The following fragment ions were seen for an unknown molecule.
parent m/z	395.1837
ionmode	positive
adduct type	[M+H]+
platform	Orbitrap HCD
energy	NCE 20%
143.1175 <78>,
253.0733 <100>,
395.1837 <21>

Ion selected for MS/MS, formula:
C19H28ClN4O3+
Elemental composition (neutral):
C19H27ClN4O3
Rings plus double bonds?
8
Which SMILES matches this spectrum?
COc1ccc(Cl)cc1N1CCC(NC(=O)N2CCC(CC(N)=O)CC2)C1
